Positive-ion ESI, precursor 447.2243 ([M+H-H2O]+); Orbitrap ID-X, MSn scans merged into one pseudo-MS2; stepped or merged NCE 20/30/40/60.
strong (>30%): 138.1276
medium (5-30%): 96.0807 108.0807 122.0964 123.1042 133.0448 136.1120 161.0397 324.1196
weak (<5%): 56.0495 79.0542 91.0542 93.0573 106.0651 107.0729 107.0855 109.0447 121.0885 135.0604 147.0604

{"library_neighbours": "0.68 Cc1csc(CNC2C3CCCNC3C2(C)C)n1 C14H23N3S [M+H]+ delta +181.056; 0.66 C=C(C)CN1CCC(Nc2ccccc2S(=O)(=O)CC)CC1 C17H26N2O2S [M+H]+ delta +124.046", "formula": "C28H30F2N2O2", "smiles": "CC1(C)C=C(CN2CC(=Cc3ccc(F)cc3)C(=O)C(=Cc3ccc(F)cc3)C2)C(C)(C)N1O"}
